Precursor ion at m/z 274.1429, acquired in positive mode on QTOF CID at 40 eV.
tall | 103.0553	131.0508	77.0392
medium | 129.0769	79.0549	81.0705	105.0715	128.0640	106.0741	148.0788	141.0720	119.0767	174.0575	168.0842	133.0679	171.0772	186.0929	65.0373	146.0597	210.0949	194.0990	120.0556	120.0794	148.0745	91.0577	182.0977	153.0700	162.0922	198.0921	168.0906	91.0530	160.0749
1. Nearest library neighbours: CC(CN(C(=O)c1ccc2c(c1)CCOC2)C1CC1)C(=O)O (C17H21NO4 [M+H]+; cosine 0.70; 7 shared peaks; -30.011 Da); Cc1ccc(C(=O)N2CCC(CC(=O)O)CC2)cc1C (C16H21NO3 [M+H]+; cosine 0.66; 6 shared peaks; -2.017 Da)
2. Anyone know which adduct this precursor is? [M+H]+
3. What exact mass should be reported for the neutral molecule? 273.1365
4. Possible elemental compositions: C9H16FN7O2 (+2.5 ppm), C16H19NO3 (-3.2 ppm), C8H21ClFN5O2 (-4.2 ppm), C9H19N7OS (-5.7 ppm), C11H22F3NOS (-6.6 ppm); 16 CHNOPSFCl formulas within 10 ppm
5. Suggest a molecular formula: C16H19NO3
6. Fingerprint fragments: 77.0392 = phenyl
7. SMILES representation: O=C(O)c1cccc(CCNC(=O)C2CC2C2CC2)c1
8. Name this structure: 3-[2-({[1,1'-bi(cyclopropane)]-2-yl}formamido)ethyl]benzoic acid
